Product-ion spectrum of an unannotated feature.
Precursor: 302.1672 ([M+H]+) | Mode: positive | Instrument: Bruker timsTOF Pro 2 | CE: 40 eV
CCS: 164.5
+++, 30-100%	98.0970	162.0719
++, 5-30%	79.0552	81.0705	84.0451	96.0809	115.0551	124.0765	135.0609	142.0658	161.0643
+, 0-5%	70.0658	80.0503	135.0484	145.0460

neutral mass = 301.1590
precursor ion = C17H21FN3O+
fragments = 162.0719 C10H9FN+, 124.0765 C7H10NO+, 98.0970 C6H12N+
formula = C17H20FN3O
rdbe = 9
groups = urea, benzene ring, indole, aryl fluoride
smiles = C=CCN(C(=O)NCCc1c[nH]c2ccc(F)cc12)C1CC1
